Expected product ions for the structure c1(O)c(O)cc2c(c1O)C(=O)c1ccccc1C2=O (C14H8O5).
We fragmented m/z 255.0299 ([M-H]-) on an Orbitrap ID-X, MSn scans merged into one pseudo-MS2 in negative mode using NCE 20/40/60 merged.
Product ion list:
{(143.0501,17) (153.0345,11) (171.0449,55) (210.0319,21)(C13H6O3-) (211.0397,11)(C13H7O3-) (226.0269,24)(C13H6O4-) (227.0347,27)(C13H7O4-) (255.0299,100)(C14H7O5-)}
